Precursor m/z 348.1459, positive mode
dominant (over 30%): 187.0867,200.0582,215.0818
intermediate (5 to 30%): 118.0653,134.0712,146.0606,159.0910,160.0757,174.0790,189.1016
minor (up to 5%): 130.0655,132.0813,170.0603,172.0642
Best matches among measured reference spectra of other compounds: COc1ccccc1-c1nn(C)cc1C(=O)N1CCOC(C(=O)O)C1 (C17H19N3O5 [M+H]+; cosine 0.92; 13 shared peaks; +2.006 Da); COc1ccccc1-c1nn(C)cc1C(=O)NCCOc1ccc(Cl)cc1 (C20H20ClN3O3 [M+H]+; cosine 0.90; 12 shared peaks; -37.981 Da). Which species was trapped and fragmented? [M+H]+. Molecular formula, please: C19H17N5O2. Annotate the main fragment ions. 215.0818 C12H11N2O2+; 189.1016 C11H13N2O+; 187.0867 C11H11N2O+; 159.0910 C10H11N2+; 134.0712 C7H8N3+. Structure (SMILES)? COc1ccccc1-c1nn(C)cc1C(=O)Nc1cccc2cn[nH]c12. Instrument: Bruker timsTOF Pro 2. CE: 40 eV. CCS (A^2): 189.8.
